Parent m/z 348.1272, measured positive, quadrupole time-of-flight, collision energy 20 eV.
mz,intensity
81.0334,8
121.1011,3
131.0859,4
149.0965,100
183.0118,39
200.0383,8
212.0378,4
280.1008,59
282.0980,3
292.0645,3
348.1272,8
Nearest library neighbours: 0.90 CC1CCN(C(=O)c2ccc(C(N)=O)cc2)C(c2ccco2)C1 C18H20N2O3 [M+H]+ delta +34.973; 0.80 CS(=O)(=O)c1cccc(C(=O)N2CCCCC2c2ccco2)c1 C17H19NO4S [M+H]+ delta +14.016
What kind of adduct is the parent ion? [M+H]+
Formula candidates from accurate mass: C18H21NO4S (+2.3 ppm), C15H20ClF2N3O2 (-3.7 ppm), C9H26N5O3PS2 (-4.5 ppm), C18H18FNO5 (+8.7 ppm); 71 CHNOPSFCl formulas within 10 ppm
What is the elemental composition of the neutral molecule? C18H21NO4S
Annotate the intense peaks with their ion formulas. 292.0645 C14H14NO4S+, 280.1008 C14H18NO3S+, 212.0378 C9H10NO3S+, 200.0383 C8H10NO3S+, 183.0118 C8H7O3S+, 149.0965 C10H13O+, 131.0859 C10H11+, 81.0334 C5H5O+
Present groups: amide; sulfone; benzene ring; piperidine; furan
Can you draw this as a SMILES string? CC1CCN(C(=O)c2cccc(S(C)(=O)=O)c2)C(c2ccco2)C1
